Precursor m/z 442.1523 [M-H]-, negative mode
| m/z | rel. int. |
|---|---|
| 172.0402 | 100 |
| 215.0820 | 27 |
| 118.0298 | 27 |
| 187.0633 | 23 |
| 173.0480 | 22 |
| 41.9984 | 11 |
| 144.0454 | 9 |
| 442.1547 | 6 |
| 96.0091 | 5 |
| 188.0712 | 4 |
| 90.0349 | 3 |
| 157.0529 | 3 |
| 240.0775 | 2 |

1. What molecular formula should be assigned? C24H21N5O4
2. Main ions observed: 215.0820 C12H11N2O2-, 172.0402 C10H6NO2-, 118.0298 C7H4NO-
3. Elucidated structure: c1cccc(OC)c1-c1ccc(=O)n(CC(=O)Nc2ccccc2-c2ccc(=O)n(C)n2)n1
4. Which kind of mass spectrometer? Orbitrap ID-X, MSn scans merged into one pseudo-MS2
5. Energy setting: stepped or merged NCE 20/30/40/60
